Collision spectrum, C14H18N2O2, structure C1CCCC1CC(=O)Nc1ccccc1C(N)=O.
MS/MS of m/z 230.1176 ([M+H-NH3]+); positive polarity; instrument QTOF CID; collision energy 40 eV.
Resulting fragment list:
65.039; 51 (C5H5+) / 69.070; 25 (C5H9+) / 83.086; 475 (C6H11+) / 89.039; 29 (C7H5+)
92.050; 565 (C6H6N+) / 104.026; 25 (C7H4O+) / 116.050; 209 (C8H6N+) / 120.045; 1000 (C7H6NO+)
144.045; 343 (C9H6NO+) / 162.055; 111 (C9H8NO2+) / 230.118; 36 (C14H16NO2+)
